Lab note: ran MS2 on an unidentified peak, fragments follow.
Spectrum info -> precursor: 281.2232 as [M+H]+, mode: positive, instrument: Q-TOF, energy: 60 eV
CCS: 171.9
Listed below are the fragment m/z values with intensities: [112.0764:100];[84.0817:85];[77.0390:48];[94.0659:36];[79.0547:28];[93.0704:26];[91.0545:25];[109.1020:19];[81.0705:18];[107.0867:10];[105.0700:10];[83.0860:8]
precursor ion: C16H29N2O2+
diagnostic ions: 84.0817 = tetrahydropyridinium (piperidine type)
formula: C16H28N2O2
groups: amide; piperidine
smiles: CC(CC(=O)N1CCC(C(N)=O)CC1)C1CCCCC1
name: 1-(3-cyclohexylbutanoyl)piperidine-4-carboxamide
